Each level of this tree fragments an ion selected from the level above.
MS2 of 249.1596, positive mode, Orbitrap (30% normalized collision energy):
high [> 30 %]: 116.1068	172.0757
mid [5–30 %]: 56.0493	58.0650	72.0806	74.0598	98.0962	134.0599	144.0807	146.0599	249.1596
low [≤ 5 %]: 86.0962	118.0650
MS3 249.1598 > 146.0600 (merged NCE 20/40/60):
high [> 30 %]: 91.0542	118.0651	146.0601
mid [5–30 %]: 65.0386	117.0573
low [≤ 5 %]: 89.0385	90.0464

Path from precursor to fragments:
C14H21N2O2+ -(C5H13NO)-> C9H8NO+
The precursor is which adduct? [M+H]+
MolecularFormula: C14H20N2O2
Structure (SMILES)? c1cc2c(OCC(O)CNC(C)C)cccc2[nH]1
Compound: pindolol
